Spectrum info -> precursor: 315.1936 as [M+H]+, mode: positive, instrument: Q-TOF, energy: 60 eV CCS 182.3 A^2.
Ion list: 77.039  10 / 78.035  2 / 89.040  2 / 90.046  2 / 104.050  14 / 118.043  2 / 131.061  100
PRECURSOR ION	C16H23N6O+
DIAGNOSTIC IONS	77.039 = phenyl
FORMULA	C16H22N6O
RDBE	9
GROUPS	amide, tertiary amine, benzene ring
SMILES	CCN(CCNC(=O)Cc1ccc(-n2cnnn2)cc1)C1CC1
